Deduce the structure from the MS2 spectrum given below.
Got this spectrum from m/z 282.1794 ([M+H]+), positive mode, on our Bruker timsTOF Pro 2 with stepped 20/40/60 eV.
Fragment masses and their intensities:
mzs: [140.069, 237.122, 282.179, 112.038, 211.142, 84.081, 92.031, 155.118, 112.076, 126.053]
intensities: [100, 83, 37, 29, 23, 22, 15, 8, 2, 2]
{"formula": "C12H22F3N3O", "smiles": "CCNC(=O)N1CCC(CN(CC)CC(F)(F)F)C1", "name": "N-ethyl-3-{[ethyl(2,2,2-trifluoroethyl)amino]methyl}pyrrolidine-1-carboxamide"}
